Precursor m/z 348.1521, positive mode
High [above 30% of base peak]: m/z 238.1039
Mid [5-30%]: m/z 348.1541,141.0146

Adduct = [M+H]+
Candidate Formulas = C18H19F2N3O2 (+0.8 ppm), C11H19F2N9S (-1.1 ppm), C8H26ClN9S2 (+2.1 ppm), C17H24ClF2NO2 (-4.4 ppm); 31 CHNOPSFCl formulas within 5 ppm
Formula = C18H19F2N3O2
Fragments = 238.1039 C13H14F2NO+, 141.0146 C7H3F2O+
Groups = amide; benzene ring; piperidine; aryl fluoride
Smiles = Cc1ccc(OCC2CCN(C(=O)c3ccc(F)cc3F)CC2)nn1
Instrument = Orbitrap ID-X
Collision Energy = NCE 15
